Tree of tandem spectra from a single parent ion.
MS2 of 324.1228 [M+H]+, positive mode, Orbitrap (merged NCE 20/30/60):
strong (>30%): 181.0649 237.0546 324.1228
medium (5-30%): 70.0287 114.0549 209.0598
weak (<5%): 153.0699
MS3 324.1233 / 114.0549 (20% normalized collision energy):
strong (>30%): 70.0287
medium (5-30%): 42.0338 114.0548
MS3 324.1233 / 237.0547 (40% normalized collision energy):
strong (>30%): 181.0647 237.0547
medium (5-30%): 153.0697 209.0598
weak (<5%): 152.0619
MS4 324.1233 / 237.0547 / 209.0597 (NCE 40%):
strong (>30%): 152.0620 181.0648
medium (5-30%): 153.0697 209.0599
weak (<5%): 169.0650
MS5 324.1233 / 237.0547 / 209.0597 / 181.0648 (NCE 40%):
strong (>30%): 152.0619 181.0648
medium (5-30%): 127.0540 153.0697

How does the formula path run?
C19H18NO4+, minus C14H10O2 gives C5H8NO2+
C19H18NO4+, minus C4H9NO gives C15H9O3+, minus CO gives C14H9O2+, minus CO gives C13H9O+
formula: C19H17NO4
smiles: c1ccccc1-c1oc2ccc(O)cc2c1C(=O)N1CCOCC1
